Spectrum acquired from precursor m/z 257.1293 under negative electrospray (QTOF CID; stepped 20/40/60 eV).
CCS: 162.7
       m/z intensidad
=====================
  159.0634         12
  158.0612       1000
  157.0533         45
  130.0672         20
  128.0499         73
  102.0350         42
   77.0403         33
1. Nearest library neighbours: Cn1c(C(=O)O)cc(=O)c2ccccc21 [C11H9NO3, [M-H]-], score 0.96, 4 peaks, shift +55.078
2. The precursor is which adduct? [M-H]-
3. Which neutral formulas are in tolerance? C15H18N2O2 (-1.0 ppm), C10H21F3N2S (-4.6 ppm), C11H14N8 (+9.4 ppm), C9H20F2N2O4 (-9.8 ppm); 15 CHNOPSFCl formulas within 10 ppm
4. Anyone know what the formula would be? C15H18N2O2
5. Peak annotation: 158.0612 C10H8NO-, 157.0533 C10H7NO-, 128.0499 C9H6N-
6. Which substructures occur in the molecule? amide, benzene ring, pyridine
7. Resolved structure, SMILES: CCC(C)NC(=O)c1cc(=O)c2ccccc2n1C
